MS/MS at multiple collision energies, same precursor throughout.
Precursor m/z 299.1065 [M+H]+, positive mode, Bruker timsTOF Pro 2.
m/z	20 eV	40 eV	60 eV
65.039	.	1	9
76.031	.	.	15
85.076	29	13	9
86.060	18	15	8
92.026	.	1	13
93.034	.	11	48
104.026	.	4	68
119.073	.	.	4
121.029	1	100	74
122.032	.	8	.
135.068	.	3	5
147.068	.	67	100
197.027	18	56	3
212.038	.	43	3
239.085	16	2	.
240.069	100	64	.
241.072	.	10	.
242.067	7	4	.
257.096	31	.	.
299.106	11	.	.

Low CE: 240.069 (C11H14NO3S+) most intense. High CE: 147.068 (C9H9NO+) most intense.
{"formula": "C13H18N2O4S", "smiles": "CCS(=O)(=O)c1ccc(C(=O)NCCNC(C)=O)cc1", "name": "N-(2-{[4-(ethanesulfonyl)phenyl]formamido}ethyl)acetamide"}
